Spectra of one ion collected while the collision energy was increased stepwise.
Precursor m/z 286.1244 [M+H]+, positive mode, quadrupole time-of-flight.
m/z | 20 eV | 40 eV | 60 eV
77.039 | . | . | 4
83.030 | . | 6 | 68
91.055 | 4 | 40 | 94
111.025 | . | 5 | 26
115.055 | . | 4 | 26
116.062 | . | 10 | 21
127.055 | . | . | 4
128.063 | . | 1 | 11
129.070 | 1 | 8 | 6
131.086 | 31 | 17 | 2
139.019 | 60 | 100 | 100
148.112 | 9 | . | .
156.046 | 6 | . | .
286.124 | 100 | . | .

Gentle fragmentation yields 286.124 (C17H17FNO2+) as the main ion, while stronger fragmentation makes 139.019 (C7H4FO2+) the main ion.
1. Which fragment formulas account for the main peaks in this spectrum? 139.019 C7H4FO2+; 131.086 C10H11+; 128.063 C10H8+; 116.062 C9H8+; 115.055 C9H7+; 111.025 C6H4FO+; 91.055 C7H7+; 83.030 C5H4F+
2. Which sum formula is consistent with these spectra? C17H16FNO2
3. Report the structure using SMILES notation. c1ccccc1CC1CN(C(=O)c2ccc(O)cc2F)C1
